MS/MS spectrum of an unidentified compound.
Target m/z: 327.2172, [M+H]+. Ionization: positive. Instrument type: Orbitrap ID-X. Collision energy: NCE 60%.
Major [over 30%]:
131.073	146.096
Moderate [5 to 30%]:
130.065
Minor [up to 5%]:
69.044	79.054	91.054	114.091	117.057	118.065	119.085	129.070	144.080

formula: C19H26N4O
smiles: OC1CC(Cn2ccnc2)CC1NCc1cccc2c1NCCC2
